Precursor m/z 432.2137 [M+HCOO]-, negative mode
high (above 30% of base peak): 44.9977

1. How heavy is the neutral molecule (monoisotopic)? 387.2158
2. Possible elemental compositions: C11H27F2N9O4 (+0.2 ppm), C19H31F2N3OS (-0.2 ppm), C21H29N3O4 (-0.8 ppm), C12H31FN7O4P (-1.1 ppm), C12H28F3N9S (+3.7 ppm); 29 CHNOPSFCl formulas within 5 ppm
3. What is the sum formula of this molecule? C21H29N3O4
4. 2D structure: CC1(C)C(=O)NCCN1C(=O)C1CCCN(C(=O)CCOc2ccccc2)C1
5. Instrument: Orbitrap ID-X
6. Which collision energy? NCE 20
